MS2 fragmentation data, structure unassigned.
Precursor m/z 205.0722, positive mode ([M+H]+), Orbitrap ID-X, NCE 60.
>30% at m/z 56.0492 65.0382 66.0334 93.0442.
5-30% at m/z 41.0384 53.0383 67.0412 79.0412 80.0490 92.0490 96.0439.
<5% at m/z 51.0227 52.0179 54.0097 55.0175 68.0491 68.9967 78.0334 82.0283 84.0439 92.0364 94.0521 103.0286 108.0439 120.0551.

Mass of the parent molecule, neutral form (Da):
204.0647
Note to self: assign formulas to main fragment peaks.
80.0490 C5H6N+; 79.0412 C5H5N+; 78.0334 C5H4N+
m/z 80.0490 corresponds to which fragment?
C5H6N+
What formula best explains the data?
C9H8N4O2
What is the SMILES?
c1ccncc1-n1nc(C)c(C(=O)O)n1
